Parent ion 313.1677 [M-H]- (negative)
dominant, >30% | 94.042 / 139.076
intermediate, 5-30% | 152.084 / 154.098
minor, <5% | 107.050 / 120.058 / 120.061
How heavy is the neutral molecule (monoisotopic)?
314.1743
Possible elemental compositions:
C10H22N10S (0.0 ppm), C17H22N4O2 (+2.2 ppm), C9H26N6O4S (+4.3 ppm), C14H26N4O2S (-8.5 ppm); 27 CHNOPSFCl formulas within 10 ppm
Formula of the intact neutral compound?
C17H22N4O2
Major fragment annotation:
154.098 C7H12N3O-, 152.084 C7H10N3O-, 94.042 C4H4N3-
Predicted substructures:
methoxy, urea, benzene ring, pyrazole
What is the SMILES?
COCCc1cc(NC(=O)NC2Cc3ccccc3C2)n(C)n1
Instrument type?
Bruker timsTOF Pro 2
Energy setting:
60 eV
Collision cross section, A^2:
189.7
